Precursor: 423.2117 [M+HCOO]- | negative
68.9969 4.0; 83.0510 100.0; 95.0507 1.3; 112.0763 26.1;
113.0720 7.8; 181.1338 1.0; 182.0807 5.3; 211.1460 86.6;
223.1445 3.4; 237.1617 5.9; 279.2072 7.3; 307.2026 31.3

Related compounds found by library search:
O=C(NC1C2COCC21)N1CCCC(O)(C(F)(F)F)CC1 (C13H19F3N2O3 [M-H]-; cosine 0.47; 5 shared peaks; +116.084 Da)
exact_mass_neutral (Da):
378.2130
Formula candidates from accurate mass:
C20H33ClF2O2 (-0.6 ppm), C18H29F3N2O3 (+1.2 ppm), C13H30ClF3N6O (+3.5 ppm), C14H25F3N8O (+8.3 ppm), C13H28ClFN10 (-9.5 ppm); 46 CHNOPSFCl formulas within 10 ppm
Identify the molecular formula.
C18H29F3N2O3
Structure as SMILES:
O=C(NC1CCOC2(CCCCC2)C1)N1CCCC(C(O)C(F)(F)F)C1
Instrument:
Bruker timsTOF Pro 2
Collision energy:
40 eV
Collision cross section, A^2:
199.4
